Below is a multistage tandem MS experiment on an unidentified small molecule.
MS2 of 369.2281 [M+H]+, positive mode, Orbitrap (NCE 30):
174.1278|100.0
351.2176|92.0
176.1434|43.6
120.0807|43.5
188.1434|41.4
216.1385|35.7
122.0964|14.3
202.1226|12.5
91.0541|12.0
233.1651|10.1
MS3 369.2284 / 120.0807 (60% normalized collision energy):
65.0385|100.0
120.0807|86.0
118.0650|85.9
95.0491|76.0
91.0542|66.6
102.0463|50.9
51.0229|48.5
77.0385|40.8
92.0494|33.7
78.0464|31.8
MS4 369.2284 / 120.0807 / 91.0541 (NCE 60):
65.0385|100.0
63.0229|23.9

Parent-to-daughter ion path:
C21H29N4O2+, minus C13H19N3O2 gives C8H10N+, minus CH3N gives C7H7+
FORMULA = C21H28N4O2
SMILES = O=C(Cn1cc(CC2(O)CCC2)nn1)N1CCC(Cc2ccccc2)CC1
